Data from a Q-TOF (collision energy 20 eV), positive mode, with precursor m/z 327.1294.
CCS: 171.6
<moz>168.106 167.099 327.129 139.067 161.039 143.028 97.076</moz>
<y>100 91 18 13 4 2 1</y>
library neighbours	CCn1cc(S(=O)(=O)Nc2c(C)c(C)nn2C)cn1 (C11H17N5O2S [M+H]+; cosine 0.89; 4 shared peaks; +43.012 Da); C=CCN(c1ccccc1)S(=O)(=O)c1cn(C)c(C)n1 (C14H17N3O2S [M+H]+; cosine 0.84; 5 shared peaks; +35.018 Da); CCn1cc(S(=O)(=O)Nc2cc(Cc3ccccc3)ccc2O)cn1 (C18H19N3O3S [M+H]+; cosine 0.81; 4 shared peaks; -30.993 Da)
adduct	[M+H]+
formula	C14H19FN4O2S
fragments	167.099 C9H12FN2+, 139.067 C7H8FN2+
rdbe	7
smiles	CCCNc1cccc(F)c1NS(=O)(=O)c1cn(C)c(C)n1
name	N-[2-fluoro-6-(propylamino)phenyl]-1,2-dimethyl-1H-imidazole-4-sulfonamide
